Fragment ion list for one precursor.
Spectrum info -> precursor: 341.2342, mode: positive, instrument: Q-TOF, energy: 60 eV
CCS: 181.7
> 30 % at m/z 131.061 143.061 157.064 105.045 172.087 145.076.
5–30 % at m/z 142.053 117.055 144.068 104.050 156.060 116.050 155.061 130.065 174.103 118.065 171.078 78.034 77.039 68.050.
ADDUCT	[M+H]+
FORMULA	C20H28N4O
RDBE	9
SMILES	C1(OCC)CC(NCc2cn(C)nc2-c2cccnc2)C12CCCC2
